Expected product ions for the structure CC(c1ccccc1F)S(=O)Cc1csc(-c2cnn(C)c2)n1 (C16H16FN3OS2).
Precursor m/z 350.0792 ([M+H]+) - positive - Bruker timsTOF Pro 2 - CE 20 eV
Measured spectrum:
peak_mz: 103.0552; 123.0611; 178.0440; 179.0517; 227.0186; 228.0266; 350.0788
Abund: 0.02; 0.45; 0.24; 0.32; 0.10; 1.00; 0.04
CCS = 170.5
